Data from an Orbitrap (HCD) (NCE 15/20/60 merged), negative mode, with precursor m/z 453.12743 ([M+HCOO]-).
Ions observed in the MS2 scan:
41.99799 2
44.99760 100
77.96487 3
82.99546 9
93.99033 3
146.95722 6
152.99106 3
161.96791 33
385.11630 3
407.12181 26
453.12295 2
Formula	C18H24N4O3S2
Fragments	407.12181 C18H23N4O3S2-, 82.99546 C4H3S-, 77.96487 NO2S-
Smiles	CN(C)c1ccc(CNC(=O)C2CCN(S(=O)(=O)c3cccs3)CC2)cn1
